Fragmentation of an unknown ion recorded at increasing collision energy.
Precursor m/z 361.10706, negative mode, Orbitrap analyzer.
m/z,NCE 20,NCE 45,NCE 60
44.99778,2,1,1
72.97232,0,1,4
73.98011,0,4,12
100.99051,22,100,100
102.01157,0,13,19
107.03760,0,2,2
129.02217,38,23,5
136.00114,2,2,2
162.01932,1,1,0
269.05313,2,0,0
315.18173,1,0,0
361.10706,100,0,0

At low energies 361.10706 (C17H18ClN4O3-) dominates the spectrum; 100.99051 (C3H2ClN2-) does so at high energies.
Adduct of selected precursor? [M-H]-. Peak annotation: 129.02217 C5H6ClN2-, 100.99051 C3H2ClN2-. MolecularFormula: C17H19ClN4O3. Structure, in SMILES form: CCn1ncc(Cl)c1C(=O)Nc1ccc(C(=O)N2CCOCC2)cc1.
